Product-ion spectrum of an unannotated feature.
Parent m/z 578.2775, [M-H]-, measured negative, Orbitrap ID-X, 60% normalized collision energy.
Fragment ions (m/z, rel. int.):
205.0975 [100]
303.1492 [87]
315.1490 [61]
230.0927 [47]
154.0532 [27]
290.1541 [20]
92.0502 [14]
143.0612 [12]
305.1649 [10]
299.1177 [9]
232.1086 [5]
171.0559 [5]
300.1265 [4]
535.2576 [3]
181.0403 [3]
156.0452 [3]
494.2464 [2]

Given [M-H]-, one obtains M = 578.2775 + 1.0073 = 579.2848 Da.
5 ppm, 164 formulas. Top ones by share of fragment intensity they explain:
C26H39ClFN9O3 -0.1 ppm, 100%
C25H39FN9O4P +0.2 ppm, 100%
C27H42F4N3O4P -0.2 ppm, 100%
C34H37N5O4 +0.4 ppm, 100%
C27H43ClN7O3P -1.0 ppm, 100%
Tie-break: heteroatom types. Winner C34H37N5O4 (+0.4 ppm, RDBE 19); runner-up C26H39ClFN9O3 needs more element kinds.
So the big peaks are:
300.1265 C18H14N5-, loss of C16H22O4
230.0927 C12H12N3O2-, loss of C22H24N2O2
205.0975 C11H13N2O2-, loss of C23H23N3O2
171.0559 C10H7N2O-, loss of C24H29N3O3
154.0532 C10H6N2-, loss of C24H30N3O4
143.0612 C9H7N2-, loss of C25H29N3O4
92.0502 C6H6N-, loss of C28H30N4O4
Which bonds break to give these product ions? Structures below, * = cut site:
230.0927 *C(=O)c1ccc(Nc2nc(*)cn(C)c2=O)cc1
205.0975 *Nc1ccc(C(=O)N2CCOCC2)cc1
92.0502 *Nc1ccc(*)cc1
Structure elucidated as c1(-c2cn(C)c(=O)c(Nc3ccc(C(=O)N4CCOCC4)cc3)n2)cccc(NC(=O)c2ccc(C(C)(C)C)cc2)c1C; its formula is C34H37N5O4.
State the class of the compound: Anilides
